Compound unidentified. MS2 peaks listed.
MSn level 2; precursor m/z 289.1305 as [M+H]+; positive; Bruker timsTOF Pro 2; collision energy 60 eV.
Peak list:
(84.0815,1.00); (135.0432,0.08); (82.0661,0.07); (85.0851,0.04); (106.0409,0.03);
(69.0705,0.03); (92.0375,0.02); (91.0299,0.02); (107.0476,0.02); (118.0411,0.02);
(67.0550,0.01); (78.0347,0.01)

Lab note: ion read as [M+H]+, so M = 289.1305 - 1.0073 = 288.1232 Da.
Formula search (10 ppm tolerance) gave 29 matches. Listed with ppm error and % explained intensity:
C11H17FN4O4 -0.6 ppm, 97%
C12H21N2O4P -2.3 ppm, 97%
C14H16N4O3 +3.4 ppm, 97%
C12H13FN8 -5.2 ppm, 97%
Equal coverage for C14H16N4O3 and C12H13FN8 in the MS/MS; the formula we report is C14H16N4O3 (+3.4 ppm, RDBE 9).
Consistent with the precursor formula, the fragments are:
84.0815 C5H10N+, loss of C9H7N3O3; tetrahydropyridinium (piperidine type)
82.0661 C5H8N+, loss of C9H9N3O3
This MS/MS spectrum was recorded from c1(-c2cccnc2OC)noc(C2(C)CCCNC2=O)n1, which has the formula C14H16N4O3.
